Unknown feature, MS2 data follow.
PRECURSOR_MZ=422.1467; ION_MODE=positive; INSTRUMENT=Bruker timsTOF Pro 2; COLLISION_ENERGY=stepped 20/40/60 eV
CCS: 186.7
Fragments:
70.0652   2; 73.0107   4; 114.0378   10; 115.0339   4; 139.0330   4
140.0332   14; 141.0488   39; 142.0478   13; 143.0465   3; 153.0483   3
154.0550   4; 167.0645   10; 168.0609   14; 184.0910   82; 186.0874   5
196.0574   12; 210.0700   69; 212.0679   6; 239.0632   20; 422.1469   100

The [M+H]+ assignment implies a neutral mass of 422.1467 - 1.0073 = 421.1394 Da.
formula_candidates=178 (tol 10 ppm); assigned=C19H21F2N5O2S; error=+2.4 ppm; rdbe=11
So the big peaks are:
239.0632 C11H9F2N2O2+, loss of C8H13N3S
210.0700 C9H12N3OS+, loss of C10H10F2N2O
196.0574 C10H8F2NO+, loss of C9H14N4OS
142.0478 C7H6F2N+, loss of C12H16N4O2S
139.0330 C6H7N2S+, loss of C13H15F2N3O2
The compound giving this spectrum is N-[1-(2,6-difluorophenyl)-2-oxopyrrolidin-3-yl]-4-(4-methyl-1,3-thiazol-2-yl)piperazine-1-carboxamide, C19H21F2N5O2S, SMILES N1(C(=O)NC2CCN(c3c(F)cccc3F)C2=O)CCN(c2nc(C)cs2)CC1.
